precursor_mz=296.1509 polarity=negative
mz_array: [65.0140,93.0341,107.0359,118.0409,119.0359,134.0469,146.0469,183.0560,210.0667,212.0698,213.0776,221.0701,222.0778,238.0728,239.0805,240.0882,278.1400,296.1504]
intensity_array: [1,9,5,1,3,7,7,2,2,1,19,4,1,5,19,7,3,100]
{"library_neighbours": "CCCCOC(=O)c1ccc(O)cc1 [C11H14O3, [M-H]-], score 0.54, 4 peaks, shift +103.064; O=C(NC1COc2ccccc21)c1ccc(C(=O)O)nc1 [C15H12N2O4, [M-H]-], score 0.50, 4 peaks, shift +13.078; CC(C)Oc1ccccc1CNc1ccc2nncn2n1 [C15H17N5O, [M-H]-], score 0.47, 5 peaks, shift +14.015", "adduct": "[M-H]-", "formula": "C16H19N5O", "fragments": "240.0882 C12H10N5O-; 239.0805 C12H9N5O-; 146.0469 C6H4N5-; 134.0469 C5H4N5-; 93.0341 C6H5O-", "smiles": "CC(C)(C)n1nc(Cc2ccccc2O)c2c(N)ncnc21", "name": "2OH-BNPP1", "instrument": "Orbitrap ID-X", "collision_energy": "NCE 20/45/60 merged"}
